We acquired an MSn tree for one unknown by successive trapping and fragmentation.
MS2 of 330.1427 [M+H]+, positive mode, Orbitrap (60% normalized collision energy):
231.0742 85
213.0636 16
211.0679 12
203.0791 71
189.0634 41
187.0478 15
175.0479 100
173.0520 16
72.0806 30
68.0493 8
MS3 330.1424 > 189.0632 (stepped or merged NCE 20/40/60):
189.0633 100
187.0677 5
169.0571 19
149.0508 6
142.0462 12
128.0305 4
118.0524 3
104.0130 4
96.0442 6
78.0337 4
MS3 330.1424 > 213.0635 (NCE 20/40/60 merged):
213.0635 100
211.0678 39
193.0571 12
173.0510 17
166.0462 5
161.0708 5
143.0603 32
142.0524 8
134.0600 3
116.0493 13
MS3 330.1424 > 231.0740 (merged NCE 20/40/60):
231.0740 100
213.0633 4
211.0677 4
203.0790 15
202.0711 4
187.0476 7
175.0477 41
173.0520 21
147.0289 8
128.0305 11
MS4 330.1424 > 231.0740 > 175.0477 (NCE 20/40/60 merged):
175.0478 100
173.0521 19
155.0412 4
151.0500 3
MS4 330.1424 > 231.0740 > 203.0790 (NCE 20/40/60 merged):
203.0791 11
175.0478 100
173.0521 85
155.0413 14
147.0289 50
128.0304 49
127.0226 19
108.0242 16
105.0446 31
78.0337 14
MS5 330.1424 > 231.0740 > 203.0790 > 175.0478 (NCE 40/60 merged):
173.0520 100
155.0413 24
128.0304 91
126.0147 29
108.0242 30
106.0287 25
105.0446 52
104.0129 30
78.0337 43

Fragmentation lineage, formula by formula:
C15H19F3N3O2+ -(C7H11NO2)-> C8H8F3N2+
C15H19F3N3O2+ -(C5H11NO2)-> C10H8F3N2+
C15H19F3N3O2+ -(C5H9NO)-> C10H10F3N2O+ -(C3H4O)-> C7H6F3N2+
C15H19F3N3O2+ -(C5H9NO)-> C10H10F3N2O+ -(CO)-> C9H10F3N2+ -(C2H4)-> C7H6F3N2+
FORMULA	C15H18F3N3O2
SMILES	O=C(C1CN(c2cccc(C(F)(F)F)n2)CCO1)N1CCCC1
